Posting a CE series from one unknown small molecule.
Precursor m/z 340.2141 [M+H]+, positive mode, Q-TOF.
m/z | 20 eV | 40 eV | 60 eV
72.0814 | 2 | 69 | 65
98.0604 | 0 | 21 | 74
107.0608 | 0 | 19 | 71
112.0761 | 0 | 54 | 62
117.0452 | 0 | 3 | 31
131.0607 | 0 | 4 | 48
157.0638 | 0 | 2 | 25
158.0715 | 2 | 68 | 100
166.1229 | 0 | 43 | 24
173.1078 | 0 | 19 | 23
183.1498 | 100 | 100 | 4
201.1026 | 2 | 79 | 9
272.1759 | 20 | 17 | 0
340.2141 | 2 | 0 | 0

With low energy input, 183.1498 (C10H19N2O+) is the prominent product ion; with high energy input, 158.0715 (C9H8N3+) is.
Q: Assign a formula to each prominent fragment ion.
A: 272.1759 C16H22N3O+, 201.1026 C12H13N2O+, 183.1498 C10H19N2O+, 173.1078 C11H13N2+, 166.1229 C10H16NO+, 158.0715 C9H8N3+, 131.0607 C8H7N2+, 117.0452 C7H5N2+
Q: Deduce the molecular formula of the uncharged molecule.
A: C19H25N5O
Q: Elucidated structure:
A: O=C(C1CCC(NC(c2cccnc2)c2ncc[nH]2)C1)N1CCCC1
